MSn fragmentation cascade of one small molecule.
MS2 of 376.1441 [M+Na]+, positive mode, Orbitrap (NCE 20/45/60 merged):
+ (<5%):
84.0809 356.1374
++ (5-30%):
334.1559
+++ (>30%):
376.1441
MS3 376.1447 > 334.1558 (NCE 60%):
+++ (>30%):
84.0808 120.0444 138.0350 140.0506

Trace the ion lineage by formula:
C17H21F2N3NaO3+ -(FNa)-> C17H21FN3O3+
Q: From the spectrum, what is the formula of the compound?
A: C17H21F2N3O3
Q: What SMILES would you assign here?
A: O=C(NC1CC1)C1CCCN(C(=O)c2cccc(OCC(F)F)n2)C1
